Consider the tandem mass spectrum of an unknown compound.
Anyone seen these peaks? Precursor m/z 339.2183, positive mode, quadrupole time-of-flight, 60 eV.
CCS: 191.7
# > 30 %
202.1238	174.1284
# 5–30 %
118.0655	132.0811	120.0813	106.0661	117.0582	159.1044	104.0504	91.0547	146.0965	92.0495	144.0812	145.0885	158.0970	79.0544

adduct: [M+H]+
neutral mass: 338.2107
precursor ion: C20H27N4O+
formula: C20H26N4O
rdbe: 10
smiles: Cc1c(C2CC2)n[nH]c1NC(=O)c1ccc(N2CCCCCC2)cc1
